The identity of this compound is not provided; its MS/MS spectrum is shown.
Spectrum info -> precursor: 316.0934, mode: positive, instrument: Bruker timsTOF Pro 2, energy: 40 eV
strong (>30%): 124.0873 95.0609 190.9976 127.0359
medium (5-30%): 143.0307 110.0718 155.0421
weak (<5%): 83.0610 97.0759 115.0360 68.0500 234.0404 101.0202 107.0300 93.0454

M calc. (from [M+H]+): 316.0934 - 1.0073 = 315.0861 Da
Mass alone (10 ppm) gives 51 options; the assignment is C13H15F2N3O2S, error +2.6 ppm, RDBE 7.
Interpretation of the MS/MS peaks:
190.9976 C7H5F2O2S+, loss of C6H11N3
127.0359 C7H5F2+, loss of C6H11N3O2S
124.0873 C6H10N3+, loss of C7H6F2O2S
110.0718 C5H8N3+, loss of C8H8F2O2S
95.0609 C5H7N2+, loss of C8H9F2NO2S
Cleaved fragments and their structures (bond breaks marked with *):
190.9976 *S(=O)(=O)c1cc(F)c(C)cc1F
127.0359 *c1cc(F)c(C)cc1F
124.0873 *N(C)Cc1cnn(C)c1
95.0609 *Cc1cnn(C)c1
Correct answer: Cc1cc(F)c(S(=O)(=O)N(C)Cc2cnn(C)c2)cc1F with formula C13H15F2N3O2S
